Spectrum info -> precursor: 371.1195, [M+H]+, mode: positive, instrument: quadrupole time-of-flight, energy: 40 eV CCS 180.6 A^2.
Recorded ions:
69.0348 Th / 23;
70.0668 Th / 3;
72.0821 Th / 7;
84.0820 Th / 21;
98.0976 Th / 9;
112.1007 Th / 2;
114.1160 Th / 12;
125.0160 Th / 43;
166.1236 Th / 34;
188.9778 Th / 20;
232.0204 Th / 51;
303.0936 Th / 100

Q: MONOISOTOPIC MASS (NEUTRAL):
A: 370.1118
Q: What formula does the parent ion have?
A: C17H24ClN2O3S+
Q: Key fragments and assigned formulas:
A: 303.0936 C13H20ClN2O2S+; 232.0204 C9H11ClNO2S+; 166.1236 C10H16NO+; 125.0160 C7H6Cl+; 69.0348 C4H5O+
Q: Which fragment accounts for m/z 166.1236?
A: C10H16NO+
Q: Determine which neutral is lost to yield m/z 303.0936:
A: C4H4O
Q: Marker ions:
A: 125.0160 = chlorobenzyl
Q: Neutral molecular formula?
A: C17H23ClN2O3S
Q: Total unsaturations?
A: 7
Q: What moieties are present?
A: amide; sulfonamide; benzene ring; piperazine; aryl chloride
Q: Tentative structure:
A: Cc1c(Cl)cccc1S(=O)(=O)N1CCN(C(=O)C2CC2)CC1(C)C
